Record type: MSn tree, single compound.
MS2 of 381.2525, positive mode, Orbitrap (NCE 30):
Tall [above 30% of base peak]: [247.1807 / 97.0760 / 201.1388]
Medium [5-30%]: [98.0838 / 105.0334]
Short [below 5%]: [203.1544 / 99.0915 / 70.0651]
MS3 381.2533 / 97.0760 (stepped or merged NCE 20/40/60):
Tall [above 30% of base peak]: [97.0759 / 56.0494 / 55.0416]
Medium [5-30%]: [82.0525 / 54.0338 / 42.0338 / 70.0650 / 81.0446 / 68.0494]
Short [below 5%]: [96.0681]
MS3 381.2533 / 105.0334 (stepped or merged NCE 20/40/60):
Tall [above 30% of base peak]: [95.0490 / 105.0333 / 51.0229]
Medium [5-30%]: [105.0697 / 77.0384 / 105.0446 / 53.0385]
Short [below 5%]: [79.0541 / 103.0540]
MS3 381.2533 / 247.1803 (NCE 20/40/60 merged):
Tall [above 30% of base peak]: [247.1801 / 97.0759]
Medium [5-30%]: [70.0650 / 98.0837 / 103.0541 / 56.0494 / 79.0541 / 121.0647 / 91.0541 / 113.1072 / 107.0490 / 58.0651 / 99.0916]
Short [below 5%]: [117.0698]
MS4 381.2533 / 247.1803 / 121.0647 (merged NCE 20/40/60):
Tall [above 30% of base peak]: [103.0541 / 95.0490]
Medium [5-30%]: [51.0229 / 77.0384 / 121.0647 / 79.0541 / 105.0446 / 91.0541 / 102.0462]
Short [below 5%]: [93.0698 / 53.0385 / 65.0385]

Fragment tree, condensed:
C24H33N2O2+, minus C19H24O2 gives C5H9N2+
C24H33N2O2+, minus C17H28N2O gives C7H5O+
C24H33N2O2+, minus C9H10O gives C15H23N2O+, minus C7H14N2 gives C8H9O+
Identify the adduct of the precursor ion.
[M+H]+
Identify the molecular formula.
C24H32N2O2
Top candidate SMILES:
CCOC(CN1CCN(CC(C)C(=O)c2ccccc2)CC1)c1ccccc1
Compound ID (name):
Eprazinone
